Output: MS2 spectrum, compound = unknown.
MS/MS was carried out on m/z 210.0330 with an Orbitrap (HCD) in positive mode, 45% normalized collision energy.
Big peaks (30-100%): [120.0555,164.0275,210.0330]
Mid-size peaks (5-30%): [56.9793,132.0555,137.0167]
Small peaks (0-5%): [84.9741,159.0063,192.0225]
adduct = [M+H]+
formula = C8H7N3O2S
smiles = Cn1cc(-c2nc(C(=O)O)cs2)cn1
